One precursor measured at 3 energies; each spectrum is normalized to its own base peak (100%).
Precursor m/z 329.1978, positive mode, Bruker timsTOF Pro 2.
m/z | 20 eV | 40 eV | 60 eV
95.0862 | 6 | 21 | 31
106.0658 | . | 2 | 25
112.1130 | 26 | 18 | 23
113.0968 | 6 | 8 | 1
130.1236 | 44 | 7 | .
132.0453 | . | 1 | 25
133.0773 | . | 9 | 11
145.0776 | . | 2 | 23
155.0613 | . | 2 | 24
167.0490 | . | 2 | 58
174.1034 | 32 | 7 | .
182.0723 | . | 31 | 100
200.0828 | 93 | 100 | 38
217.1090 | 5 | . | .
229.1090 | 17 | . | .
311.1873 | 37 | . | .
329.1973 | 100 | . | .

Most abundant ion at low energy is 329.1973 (C18H25N4O2+); at high energy it is 182.0723 (C11H8N3+).
{"adduct": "[M+H]+", "fragments": "311.1873 C18H23N4O+; 229.1090 C12H13N4O+; 200.0828 C11H10N3O+; 182.0723 C11H8N3+; 174.1034 C10H12N3+; 155.0613 C10H7N2+; 145.0776 C9H9N2+; 133.0773 C8H9N2+", "formula": "C18H24N4O2", "smiles": "n1c(-c2ccccc2)c(NC(=O)N2CCCC2(CC)CO)cn1C"}
